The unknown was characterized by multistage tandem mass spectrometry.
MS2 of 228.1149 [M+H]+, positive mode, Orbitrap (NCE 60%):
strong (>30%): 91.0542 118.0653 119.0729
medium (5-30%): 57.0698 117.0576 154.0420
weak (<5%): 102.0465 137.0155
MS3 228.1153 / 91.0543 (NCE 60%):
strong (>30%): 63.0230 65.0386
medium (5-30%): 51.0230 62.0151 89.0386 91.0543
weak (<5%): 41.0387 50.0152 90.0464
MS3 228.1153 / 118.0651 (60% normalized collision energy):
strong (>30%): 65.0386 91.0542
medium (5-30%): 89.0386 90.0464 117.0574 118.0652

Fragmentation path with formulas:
C12H19ClNO+, minus C5H12ClNO gives C7H7+
C12H19ClNO+, minus C4H11ClO gives C8H8N+
Q: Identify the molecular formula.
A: C12H18ClNO
Q: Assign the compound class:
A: Halobenzenes
Q: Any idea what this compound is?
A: 2-(tert-butylamino)-1-(2-chlorophenyl)ethanol
Q: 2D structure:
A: C(NC(C)(C)C)C(O)c1ccccc1Cl
